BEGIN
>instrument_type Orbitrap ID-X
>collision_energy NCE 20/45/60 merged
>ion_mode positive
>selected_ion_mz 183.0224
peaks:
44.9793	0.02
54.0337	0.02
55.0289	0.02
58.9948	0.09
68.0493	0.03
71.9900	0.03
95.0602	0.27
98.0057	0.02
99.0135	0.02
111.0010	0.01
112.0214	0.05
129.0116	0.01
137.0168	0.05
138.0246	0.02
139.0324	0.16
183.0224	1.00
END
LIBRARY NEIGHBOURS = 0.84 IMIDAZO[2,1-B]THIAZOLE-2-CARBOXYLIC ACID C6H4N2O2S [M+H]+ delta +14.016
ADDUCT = [M+H]+
CANDIDATE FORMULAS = C7H6N2O2S (+0.7 ppm), C7H3F5 (-2.0 ppm), C6H8ClFO3 (+2.9 ppm), C5H8FO4P (+3.8 ppm)
FORMULA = C7H6N2O2S
PRECURSOR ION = C7H7N2O2S+
FRAGMENTS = 139.0324 C6H7N2S+; 137.0168 C6H5N2S+
NEUTRAL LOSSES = CO2 (carbon dioxide) to 139.0324, CH2O2 (formic acid (or H2O + CO)) to 137.0168
GROUPS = carboxylic acid, imidazole, thiazole
SMILES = Cc1nc2sccn2c1C(=O)O
